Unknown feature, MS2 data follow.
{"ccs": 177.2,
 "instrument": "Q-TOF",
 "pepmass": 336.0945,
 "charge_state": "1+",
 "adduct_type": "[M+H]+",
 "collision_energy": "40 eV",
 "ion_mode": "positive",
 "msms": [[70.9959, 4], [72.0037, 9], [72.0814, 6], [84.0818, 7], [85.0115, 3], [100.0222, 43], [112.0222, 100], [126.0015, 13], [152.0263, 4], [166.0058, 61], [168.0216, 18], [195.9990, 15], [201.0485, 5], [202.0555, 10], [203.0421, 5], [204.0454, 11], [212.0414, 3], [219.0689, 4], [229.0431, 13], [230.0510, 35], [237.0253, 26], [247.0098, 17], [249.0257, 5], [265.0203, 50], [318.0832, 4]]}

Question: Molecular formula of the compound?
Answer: C16H18ClN3OS
Question: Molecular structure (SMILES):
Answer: Cc1csc(CNc2ccc(Cl)cc2C(=O)N2CCCC2)n1
